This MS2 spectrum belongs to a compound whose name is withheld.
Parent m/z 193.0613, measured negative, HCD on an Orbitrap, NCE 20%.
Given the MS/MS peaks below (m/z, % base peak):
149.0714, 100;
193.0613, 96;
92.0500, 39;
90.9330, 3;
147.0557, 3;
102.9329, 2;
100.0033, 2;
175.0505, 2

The [M-H]- assignment implies a neutral mass of 193.0613 + 1.0073 = 194.0686 Da.
Accurate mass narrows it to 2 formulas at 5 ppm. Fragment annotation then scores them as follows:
C7H12F2N2S -1.8 ppm, 27%
C9H10N2O3 -2.9 ppm, 97%
Flag: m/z 149.0714 has no C7H12F2N2S-derived formula; C9H10N2O3 gives C8H9N2O-.
The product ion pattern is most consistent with C9H10N2O3 (mass error -2.9 ppm, RDBE 6).
Peak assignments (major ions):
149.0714 C8H9N2O-, loss of carbon dioxide (CO2)
92.0500 C6H6N-, loss of C3H3NO3
Annotated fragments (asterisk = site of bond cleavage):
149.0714 *CNC(=O)c1ccc(N)cc1
92.0500 *c1ccc(N)cc1
What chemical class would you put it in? Benzene and substituted derivatives / Benzoic acids and derivatives
Producer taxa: Daphnia magna
What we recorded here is 4-Aminohippuric acid, with formula C9H10N2O3 and SMILES Nc1ccc(C(=O)NCC(=O)O)cc1.
